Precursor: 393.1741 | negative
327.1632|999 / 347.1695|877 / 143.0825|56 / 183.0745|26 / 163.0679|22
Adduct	[M+HCOO]-
Formula	C15H23F3N4O2
Fragments	347.1695 C15H22F3N4O2-; 327.1632 C15H21F2N4O2-; 143.0825 C6H11N2O2-
Smiles	Cc1nn(CC(F)(F)F)c(C)c1C(C)NC(=O)N1CCCC1CO
Instrument	Bruker timsTOF Pro 2
Collision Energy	stepped 20/40/60 eV
Ccs	189.2
